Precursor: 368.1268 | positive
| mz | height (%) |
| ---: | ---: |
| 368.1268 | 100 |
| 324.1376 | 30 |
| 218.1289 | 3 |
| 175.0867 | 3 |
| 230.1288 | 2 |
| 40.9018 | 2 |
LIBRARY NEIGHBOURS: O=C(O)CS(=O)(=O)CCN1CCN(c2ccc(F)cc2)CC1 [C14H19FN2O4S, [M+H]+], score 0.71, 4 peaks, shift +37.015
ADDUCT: [M+H]+
FORMULA: C16H21N3O5S
FRAGMENTS: 324.1376 C15H22N3O3S+; 218.1289 C12H16N3O+
NEUTRAL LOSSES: CO2 (carbon dioxide) to 324.1376
SMILES: C1CN(c2nc3cc(C)ccc3o2)CCN1CCS(=O)(=O)CC(=O)O
INSTRUMENT: Orbitrap ID-X
COLLISION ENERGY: NCE 20
